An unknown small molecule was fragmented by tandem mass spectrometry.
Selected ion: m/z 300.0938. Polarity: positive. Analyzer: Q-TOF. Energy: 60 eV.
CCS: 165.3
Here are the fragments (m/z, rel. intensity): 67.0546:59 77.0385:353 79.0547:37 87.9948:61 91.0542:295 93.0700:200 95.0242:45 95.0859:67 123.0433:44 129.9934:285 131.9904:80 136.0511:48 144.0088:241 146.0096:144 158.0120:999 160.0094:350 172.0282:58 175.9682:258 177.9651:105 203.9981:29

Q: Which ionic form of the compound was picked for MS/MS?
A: [M+H]+
Q: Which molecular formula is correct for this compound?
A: C13H18ClN3OS
Q: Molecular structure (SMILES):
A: O=c1[nH]ncc(N2CCSC3(CCCCC3)C2)c1Cl
